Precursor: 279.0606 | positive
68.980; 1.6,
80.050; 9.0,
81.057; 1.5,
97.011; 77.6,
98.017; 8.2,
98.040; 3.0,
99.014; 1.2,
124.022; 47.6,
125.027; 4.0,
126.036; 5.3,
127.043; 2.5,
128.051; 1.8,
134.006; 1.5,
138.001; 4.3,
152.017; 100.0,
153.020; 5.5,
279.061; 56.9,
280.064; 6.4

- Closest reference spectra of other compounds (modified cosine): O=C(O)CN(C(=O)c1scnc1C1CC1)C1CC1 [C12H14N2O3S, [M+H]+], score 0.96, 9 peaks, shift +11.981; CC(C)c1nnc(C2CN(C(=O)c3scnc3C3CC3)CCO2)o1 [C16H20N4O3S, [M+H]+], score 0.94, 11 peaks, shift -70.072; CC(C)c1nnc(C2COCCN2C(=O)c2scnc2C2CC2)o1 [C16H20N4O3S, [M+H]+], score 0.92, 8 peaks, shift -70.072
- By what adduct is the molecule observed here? [M+H]+
- Formulas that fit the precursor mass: C13H11FN2O2S (+2.9 ppm), C8H7ClN10 (-3.8 ppm), C9H17ClF2O3S (-7.8 ppm), C5H10ClF3N6O2 (+9.8 ppm); 48 CHNOPSFCl formulas within 10 ppm
- Which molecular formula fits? C13H11FN2O2S
- What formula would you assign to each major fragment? 126.036 C6H5FNO+, 124.022 C6H6NS+
- Structure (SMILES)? O=C(Nc1ccc(O)cc1F)c1scnc1C1CC1
- Instrument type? Bruker timsTOF Pro 2
- Energy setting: 20/40/60 eV combined
- CCS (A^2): 166.0
